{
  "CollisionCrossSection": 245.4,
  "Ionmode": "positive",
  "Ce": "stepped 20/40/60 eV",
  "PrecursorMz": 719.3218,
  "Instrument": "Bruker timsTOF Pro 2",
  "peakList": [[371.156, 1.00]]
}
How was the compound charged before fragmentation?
[2M+Na]+
MONOISOTOPIC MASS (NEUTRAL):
348.1661
What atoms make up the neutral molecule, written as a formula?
C16H23F3N2O3
